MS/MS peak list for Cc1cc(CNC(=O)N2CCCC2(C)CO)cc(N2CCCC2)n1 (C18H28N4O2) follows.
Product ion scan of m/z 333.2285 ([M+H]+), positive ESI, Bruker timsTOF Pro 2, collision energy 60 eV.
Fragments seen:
176.0824 / 100%
218.1293 / 78%
216.1137 / 76%
147.0561 / 17%
176.1317 / 11%
119.0609 / 10%
164.0825 / 7%
134.0844 / 6%
188.0826 / 5%
104.0498 / 5%
147.0922 / 3%
214.0984 / 3%
CCS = 186.2
